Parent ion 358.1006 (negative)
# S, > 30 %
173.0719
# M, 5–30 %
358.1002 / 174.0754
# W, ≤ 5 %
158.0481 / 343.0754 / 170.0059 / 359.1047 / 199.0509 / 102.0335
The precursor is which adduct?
[M-H]-
Possible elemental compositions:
C18H15F2N3O3 (-0.8 ppm), C13H18F5N3OS (-3.3 ppm), C11H22ClN3O8 (-4.6 ppm), C12H17F4N3O5 (-7.1 ppm); 95 CHNOPSFCl formulas within 10 ppm
From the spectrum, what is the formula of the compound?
C18H15F2N3O3
Which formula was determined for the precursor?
C18H14F2N3O3-
Key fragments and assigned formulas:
343.0754 C17H11F2N3O3-; 173.0719 C10H9N2O-; 158.0481 C9H6N2O-
Which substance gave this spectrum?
N-(3,5-difluoro-4-methoxyphenyl)-2-(3-methyl-4-oxo-3,4-dihydrophthalazin-1-yl)acetamide
Suggested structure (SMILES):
COc1c(F)cc(NC(=O)Cc2nn(C)c(=O)c3ccccc23)cc1F
MS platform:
Bruker timsTOF Pro 2
Energy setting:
20 eV
CCS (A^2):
195.3
